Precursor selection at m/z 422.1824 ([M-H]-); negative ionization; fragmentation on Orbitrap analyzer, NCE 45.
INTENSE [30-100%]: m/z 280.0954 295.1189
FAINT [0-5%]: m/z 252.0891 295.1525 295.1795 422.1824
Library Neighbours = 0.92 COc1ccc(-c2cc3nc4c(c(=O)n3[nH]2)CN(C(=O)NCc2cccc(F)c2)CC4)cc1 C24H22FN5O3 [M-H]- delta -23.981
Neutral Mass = 423.1907
Formula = C22H25N5O4
Fragments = 295.1189 C16H15N4O2-
Groups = methoxy, urea, benzene ring, pyrazole, pyrimidine
Smiles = COc1ccc(-c2cc3nc4c(c(=O)n3[nH]2)CCN(C(=O)NCC2CCCO2)C4)cc1
